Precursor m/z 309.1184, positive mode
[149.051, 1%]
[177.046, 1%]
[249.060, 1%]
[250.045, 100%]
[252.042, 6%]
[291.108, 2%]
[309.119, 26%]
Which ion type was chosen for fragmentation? [M+H]+. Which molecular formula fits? C14H17FN4OS. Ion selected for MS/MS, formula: C14H18FN4OS+. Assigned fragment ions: 250.045 C11H9FN3OS+. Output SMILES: n1(C)c(SCC(=O)NCCC)nnc1-c1ccccc1F. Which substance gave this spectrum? 2-{[5-(2-fluorophenyl)-4-methyl-4H-1,2,4-triazol-3-yl]sulfanyl}-N-propylacetamide. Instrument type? Bruker timsTOF Pro 2. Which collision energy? 20 eV. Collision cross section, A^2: 172.9.
